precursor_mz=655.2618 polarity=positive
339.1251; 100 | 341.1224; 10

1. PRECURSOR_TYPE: [2M+Na]+
2. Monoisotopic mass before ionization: 316.1358
3. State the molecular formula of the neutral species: C16H20N4OS
4. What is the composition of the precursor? C32H40N8NaO2S2+
5. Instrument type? Bruker timsTOF Pro 2
6. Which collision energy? 20 eV
7. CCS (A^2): 247.3
